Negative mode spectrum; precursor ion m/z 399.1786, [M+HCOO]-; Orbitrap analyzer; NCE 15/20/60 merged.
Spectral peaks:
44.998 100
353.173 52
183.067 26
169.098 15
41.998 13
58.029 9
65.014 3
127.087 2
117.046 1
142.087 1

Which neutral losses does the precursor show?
CH2O2 (formic acid from the adduct) to 353.173
Elemental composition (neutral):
C18H22N6O2
SMILES:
CC(=O)NC(CC(C)C)c1nc(Cc2nncn2-c2ccccc2)no1
